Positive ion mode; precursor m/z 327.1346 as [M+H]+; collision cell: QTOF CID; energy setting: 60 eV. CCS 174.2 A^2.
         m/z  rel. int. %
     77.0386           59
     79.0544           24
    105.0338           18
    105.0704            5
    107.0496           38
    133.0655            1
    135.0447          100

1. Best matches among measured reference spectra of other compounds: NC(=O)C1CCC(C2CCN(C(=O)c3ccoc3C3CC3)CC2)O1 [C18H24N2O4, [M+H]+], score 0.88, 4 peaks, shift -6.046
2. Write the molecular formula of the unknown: C18H18N2O4
3. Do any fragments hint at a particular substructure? 135.0447 = methylenedioxybenzyl or methoxybenzoyl; 107.0496 = hydroxybenzyl; 77.0386 = phenyl
4. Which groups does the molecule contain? urea, benzene ring
5. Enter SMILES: O=C(NCc1ccc2c(c1)OCO2)NCC1Cc2ccccc2O1
6. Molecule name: 1-[(1,3-dioxaindan-5-yl)methyl]-3-[(2,3-dihydro-1-benzofuran-2-yl)methyl]urea
